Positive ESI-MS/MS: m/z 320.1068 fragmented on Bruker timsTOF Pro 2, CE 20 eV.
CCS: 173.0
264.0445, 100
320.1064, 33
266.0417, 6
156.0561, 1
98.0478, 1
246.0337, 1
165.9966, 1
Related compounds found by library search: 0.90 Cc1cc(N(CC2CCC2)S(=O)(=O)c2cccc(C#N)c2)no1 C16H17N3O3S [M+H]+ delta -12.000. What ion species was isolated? [M+H]+. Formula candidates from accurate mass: C15H17N3O3S (+1.4 ppm), C13H22NO4PS (-3.7 ppm), C17H15F2NO3 (-7.8 ppm), C10H15F2N7OS (-9.9 ppm); 60 CHNOPSFCl formulas within 10 ppm. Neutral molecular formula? C15H17N3O3S. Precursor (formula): C15H18N3O3S+. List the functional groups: nitrile; sulfonamide; benzene ring. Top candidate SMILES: c1(N(CC(C)C)S(=O)(=O)c2cccc(C#N)c2)cc(C)on1.
